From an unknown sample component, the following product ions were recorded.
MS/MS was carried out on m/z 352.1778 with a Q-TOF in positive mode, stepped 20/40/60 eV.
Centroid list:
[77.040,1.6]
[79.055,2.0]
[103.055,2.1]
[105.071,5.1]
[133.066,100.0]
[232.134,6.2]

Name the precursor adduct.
[M+H]+
Which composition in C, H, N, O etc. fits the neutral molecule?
C19H21N5O2
Elucidated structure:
C(c1ccc2c(c1)CCO2)N1CC(OC)CC1c1nnc2cnccn12
